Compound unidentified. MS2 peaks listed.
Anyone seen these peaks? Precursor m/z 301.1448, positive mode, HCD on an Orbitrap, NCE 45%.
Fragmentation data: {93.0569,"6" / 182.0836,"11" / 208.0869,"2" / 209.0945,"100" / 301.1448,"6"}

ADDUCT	[M+H]+
NEUTRAL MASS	300.1375
PRECURSOR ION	C19H17N4+
FRAGMENTS	209.0945 C13H11N3+; 182.0836 C12H10N2+; 93.0569 C6H7N+
FORMULA	C19H16N4
RDBE	14
GROUPS	aniline nitrogen, benzene ring, pyridine, imidazole
SMILES	c1cncc(CNc2ccc(-c3cn4ccccc4n3)cc2)c1
NAME	4-{imidazo[1,2-a]pyridin-2-yl}-N-[(pyridin-3-yl)methyl]aniline
